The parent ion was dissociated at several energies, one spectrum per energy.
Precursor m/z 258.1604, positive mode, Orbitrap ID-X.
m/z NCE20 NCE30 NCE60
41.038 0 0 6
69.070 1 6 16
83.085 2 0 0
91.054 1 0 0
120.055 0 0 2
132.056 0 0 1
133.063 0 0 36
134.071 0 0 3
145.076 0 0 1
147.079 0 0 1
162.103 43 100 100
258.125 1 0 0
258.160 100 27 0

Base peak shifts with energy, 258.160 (C15H20N3O+) first, then 162.103 (C9H12N3+) at the top of the ramp.
Selected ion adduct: [M+H]+
Main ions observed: 162.103 C9H12N3+; 133.063 C7H7N3+; 69.070 C5H9+
State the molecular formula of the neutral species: C15H19N3O
Structure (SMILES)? CC(C(=O)N1c2ccncc2N2CCC1C2)C1CC1
